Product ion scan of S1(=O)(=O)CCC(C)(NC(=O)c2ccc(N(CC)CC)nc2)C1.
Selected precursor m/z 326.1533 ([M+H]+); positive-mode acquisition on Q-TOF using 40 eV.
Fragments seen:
strong (>30%): 149.072 [C8H9N2O+] 166.098 [C8H12N3O+] 177.103 [C10H13N2O+] 194.129 [C10H16N3O+] 326.154 [C15H24N3O3S+]
medium (5-30%): 138.067 234.160 [C13H20N3O+] 298.121 [C13H20N3O3S+]
Ion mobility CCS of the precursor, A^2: 182.0
